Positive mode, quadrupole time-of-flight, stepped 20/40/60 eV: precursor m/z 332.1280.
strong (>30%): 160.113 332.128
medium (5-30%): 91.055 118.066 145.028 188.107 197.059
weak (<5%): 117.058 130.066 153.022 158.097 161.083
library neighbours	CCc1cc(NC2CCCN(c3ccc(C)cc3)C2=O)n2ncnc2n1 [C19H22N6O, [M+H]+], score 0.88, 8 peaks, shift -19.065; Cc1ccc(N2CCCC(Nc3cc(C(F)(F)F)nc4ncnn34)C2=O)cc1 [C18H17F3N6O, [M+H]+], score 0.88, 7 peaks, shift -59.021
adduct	[M+H]+
formula	C16H18ClN5O
rdbe	10
name	3-[(6-amino-5-chloropyrimidin-4-yl)amino]-1-(2-methylphenyl)piperidin-2-one
smiles	Cc1ccccc1N1CCCC(Nc2ncnc(N)c2Cl)C1=O
